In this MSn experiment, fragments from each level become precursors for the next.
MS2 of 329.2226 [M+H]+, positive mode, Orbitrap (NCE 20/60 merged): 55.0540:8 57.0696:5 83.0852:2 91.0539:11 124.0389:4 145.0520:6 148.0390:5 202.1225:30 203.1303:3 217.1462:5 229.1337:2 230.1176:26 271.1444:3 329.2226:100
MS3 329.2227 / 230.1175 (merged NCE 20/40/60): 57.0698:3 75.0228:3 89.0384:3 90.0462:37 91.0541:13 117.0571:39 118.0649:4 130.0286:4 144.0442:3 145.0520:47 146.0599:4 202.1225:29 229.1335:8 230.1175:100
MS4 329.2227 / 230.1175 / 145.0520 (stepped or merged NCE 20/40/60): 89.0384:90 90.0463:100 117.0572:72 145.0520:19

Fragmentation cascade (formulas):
C20H29N2O2+, minus C6H13N gives C14H16NO2+, minus C5H9O gives C9H7NO+
MolecularFormula: C20H28N2O2. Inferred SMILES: CC(C)(C)C1COC(c2cccc(C3=NC(C(C)(C)C)CO3)c2)=N1.
